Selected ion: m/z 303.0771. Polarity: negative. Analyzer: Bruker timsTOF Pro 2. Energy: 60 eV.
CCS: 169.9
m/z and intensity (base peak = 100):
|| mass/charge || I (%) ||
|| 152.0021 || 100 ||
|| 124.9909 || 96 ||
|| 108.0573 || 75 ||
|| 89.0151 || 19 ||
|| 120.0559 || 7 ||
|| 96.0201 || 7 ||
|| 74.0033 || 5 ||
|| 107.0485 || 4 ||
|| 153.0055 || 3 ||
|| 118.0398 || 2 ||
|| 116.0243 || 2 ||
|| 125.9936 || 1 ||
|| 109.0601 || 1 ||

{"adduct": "[M-H]-", "neutral_mass": "304.0839", "precursor_ion": "C13H12ClN6O-", "formula": "C13H13ClN6O", "smiles": "N#Cc1nc(NCC2CCOC2c2ncn[nH]2)ccc1Cl"}
